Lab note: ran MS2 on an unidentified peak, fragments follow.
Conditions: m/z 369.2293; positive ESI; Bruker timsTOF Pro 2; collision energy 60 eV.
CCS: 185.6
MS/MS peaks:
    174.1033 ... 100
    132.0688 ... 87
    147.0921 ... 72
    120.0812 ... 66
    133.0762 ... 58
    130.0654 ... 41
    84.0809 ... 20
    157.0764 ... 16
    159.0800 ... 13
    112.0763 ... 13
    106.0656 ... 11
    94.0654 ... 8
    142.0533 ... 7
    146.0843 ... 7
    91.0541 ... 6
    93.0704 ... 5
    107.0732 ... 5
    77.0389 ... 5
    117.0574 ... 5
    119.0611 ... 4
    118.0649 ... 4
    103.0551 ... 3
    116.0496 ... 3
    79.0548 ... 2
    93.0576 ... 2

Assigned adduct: [M+H]+. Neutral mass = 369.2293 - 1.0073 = 368.2220 Da.
Mass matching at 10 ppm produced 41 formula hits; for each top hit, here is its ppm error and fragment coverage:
C14H28N10S +0.3 ppm, 98%
C21H28N4O2 +2.2 ppm, 100%
C14H25FN10O +6.4 ppm, 100%
C17H24N10 +9.5 ppm, 98%
Tie-break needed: C21H28N4O2 = C14H25FN10O on fragment coverage. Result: C21H28N4O2 (+2.2 ppm, RDBE 10).
Given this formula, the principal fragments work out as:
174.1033 C10H12N3+, loss of C11H17NO2
147.0921 C9H11N2+, loss of C12H18N2O2
130.0654 C9H8N+, loss of C12H21N3O2
120.0812 C8H10N+, loss of C13H19N3O2
84.0809 C5H10N+, loss of C16H19N3O2; tetrahydropyridinium (piperidine type)
It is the C21H28N4O2 compound drawn as O=C(Nc1ccnn1-c1ccccc1C)C1CCN(C(=O)C(C)(C)C)CC1.
